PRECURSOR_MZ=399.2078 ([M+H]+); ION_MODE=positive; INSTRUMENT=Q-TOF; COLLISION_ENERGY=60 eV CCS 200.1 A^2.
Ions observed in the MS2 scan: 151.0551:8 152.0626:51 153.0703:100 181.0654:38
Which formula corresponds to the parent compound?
C26H26N2O2
Deduced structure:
O=C(NCc1ccccc1)C1CCN(C(=O)c2ccccc2-c2ccccc2)CC1
